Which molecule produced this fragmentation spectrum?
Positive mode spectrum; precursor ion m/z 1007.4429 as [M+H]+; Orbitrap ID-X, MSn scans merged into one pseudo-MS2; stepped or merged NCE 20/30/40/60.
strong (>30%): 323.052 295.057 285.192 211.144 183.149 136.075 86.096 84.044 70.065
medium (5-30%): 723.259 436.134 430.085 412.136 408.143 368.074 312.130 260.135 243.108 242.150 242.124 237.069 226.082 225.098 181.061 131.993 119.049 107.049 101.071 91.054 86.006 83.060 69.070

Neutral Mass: 1006.4365
Precursor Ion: C43H67N12O12S2+
Fragments: 285.192 C13H25N4O3+; 136.075 C8H10NO+; 70.065 C4H8N+
Diagnostic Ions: 136.075 = tyrosine immonium; 107.049 = hydroxybenzyl; 91.054 = benzyl/tropylium; 86.096 = leucine/isoleucine immonium
Formula: C43H66N12O12S2
Rdbe: 17
Class: Amino acids, peptides, and analogues
Np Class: Amino acids and Peptides / Oligopeptides
Groups: amide; lactam; phenol; primary amine; benzene ring; pyrrolidine
Smiles: CCC(C)C1NC(=O)C(Cc2ccc(O)cc2)NC(=O)C(N)CSSCC(C(=O)N2CCCC2C(=O)NC(CC(C)C)C(=O)NCC(N)=O)NC(=O)C(CC(N)=O)NC(=O)C(CCC(N)=O)NC1=O
Name: oxystin
